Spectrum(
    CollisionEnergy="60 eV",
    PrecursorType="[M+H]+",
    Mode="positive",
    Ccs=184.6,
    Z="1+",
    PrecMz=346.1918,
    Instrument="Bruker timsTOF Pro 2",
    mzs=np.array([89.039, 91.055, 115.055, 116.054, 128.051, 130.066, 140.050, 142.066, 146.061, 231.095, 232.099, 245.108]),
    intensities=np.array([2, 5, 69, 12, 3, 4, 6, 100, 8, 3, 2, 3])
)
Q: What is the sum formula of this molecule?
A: C22H23N3O
Q: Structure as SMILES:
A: Cc1cccc(NCc2cnc3ccccc3c2)c1C(=O)N1CCCC1
